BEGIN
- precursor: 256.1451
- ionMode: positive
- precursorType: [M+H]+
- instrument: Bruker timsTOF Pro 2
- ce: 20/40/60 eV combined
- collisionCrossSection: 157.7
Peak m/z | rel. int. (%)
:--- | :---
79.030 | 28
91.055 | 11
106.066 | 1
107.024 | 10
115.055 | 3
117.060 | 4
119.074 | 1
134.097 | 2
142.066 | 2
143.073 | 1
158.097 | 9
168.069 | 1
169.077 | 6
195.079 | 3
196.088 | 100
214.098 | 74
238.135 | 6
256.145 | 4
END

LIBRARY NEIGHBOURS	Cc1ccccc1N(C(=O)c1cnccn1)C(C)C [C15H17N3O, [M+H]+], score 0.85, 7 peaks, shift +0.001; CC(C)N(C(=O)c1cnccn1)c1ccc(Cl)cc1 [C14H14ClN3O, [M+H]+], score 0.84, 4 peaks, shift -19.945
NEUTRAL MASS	255.1372
FORMULA	C15H17N3O
NEUTRAL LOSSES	H2O (water) to 238.135, C3H6 (propene) to 214.098
GROUPS	amide; benzene ring
NAME	N-[2-methyl-6-(propan-2-yl)phenyl]pyrazine-2-carboxamide
SMILES	Cc1cccc(C(C)C)c1NC(=O)c1cnccn1
